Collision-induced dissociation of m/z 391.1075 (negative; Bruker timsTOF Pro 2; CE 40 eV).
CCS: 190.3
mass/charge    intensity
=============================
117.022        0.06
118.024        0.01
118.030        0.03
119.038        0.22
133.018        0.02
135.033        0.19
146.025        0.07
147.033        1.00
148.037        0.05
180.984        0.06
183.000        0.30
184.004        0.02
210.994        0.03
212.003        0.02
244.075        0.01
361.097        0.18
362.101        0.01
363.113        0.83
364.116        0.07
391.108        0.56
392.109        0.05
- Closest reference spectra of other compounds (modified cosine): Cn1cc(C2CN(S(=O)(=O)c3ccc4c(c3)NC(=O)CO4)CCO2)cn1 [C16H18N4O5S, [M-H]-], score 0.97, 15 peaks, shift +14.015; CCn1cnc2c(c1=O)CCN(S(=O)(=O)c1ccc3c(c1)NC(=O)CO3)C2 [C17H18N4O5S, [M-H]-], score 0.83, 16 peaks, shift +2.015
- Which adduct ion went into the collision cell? [M-H]-
- Molecular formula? C17H20N4O5S
- Determine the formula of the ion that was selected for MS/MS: C17H19N4O5S-
- Top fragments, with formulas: 363.113 C16H19N4O4S-, 361.097 C16H17N4O4S-, 146.025 C8H4NO2-, 118.030 C7H4NO-
- Substructures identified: lactam; sulfonamide; benzene ring; morpholine; pyrazole
- In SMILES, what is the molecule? CCn1cc(C2CN(S(=O)(=O)c3ccc4c(c3)NC(=O)CO4)CCO2)cn1
- Name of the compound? 6-{[2-(1-ethyl-1H-pyrazol-4-yl)morpholin-4-yl]sulfonyl}-3,4-dihydro-2H-1,4-benzoxazin-3-one
